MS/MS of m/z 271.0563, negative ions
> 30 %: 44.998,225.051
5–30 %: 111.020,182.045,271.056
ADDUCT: [M+HCOO]-
NEUTRAL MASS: 226.0590
CANDIDATE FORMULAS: C12H15ClS (-0.9 ppm), C7H12F2N2O2S (-2.9 ppm), C9H10N2O5 (-3.9 ppm), C9H13ClF2O2 (+3.9 ppm), C5H6F4N6 (-4.0 ppm); 7 CHNOPSFCl formulas within 5 ppm
FORMULA: C9H10N2O5
NEUTRAL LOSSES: CH2O2 (formic acid from the adduct) to 225.051
CLASS: Organoheterocyclic compounds > Diazines > Pyrimidines and pyrimidine derivatives
SMILES: n12ccc(=O)nc1OC1C(O)C(CO)OC12
NAME: (6S)-5-hydroxy-4-(hydroxymethyl)-3,7-dioxa-1,9-diazatricyclo(6.4.0.02,6)dodeca-8,11-dien-10-one
INSTRUMENT: Orbitrap ID-X
COLLISION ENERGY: NCE 15%
